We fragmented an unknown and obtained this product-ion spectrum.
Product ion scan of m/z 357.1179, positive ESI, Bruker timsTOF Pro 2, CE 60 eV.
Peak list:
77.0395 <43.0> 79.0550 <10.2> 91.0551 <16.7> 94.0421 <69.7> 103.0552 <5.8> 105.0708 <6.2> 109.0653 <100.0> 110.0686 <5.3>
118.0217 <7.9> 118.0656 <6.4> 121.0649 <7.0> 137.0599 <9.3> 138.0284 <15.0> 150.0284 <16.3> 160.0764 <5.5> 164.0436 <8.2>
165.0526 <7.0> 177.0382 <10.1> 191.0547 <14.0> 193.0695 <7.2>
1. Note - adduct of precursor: [M+H]+
2. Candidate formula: C15H15F3N4O3
3. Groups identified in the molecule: carboxylic acid; methoxy; tertiary amine; benzene ring; trifluoromethyl
4. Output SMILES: COc1cccc(C(C(=O)O)N2CCn3c(nnc3C(F)(F)F)C2)c1
